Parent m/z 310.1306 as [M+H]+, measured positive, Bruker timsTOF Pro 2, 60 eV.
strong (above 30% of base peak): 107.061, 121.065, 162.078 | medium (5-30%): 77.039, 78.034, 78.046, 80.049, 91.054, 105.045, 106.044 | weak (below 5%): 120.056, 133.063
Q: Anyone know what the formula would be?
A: C16H15N5O2
Q: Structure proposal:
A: n1nc(-c2ccccn2)[nH]c1NC(=O)Cc1ccc(OC)cc1
Q: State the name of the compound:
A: 2-(4-methoxyphenyl)-N-[5-(pyridin-2-yl)-4H-1,2,4-triazol-3-yl]acetamide
